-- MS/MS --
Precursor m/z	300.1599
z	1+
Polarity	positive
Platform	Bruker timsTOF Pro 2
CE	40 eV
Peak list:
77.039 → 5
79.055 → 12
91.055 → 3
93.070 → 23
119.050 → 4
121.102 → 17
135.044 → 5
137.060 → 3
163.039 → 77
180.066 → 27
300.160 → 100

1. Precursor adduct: [M+H]+
2. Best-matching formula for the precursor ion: C18H22NO3+
3. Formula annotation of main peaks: 180.066 C9H10NO3+, 163.039 C9H7O3+, 121.102 C9H13+, 93.070 C7H9+, 79.055 C6H7+
4. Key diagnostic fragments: 77.039 = phenyl
5. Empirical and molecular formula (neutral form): C18H21NO3
6. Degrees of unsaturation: 9
7. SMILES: Cc1ccc(C(=O)N2C3CC4CC(C3)CC2C4)cc1C(=O)O
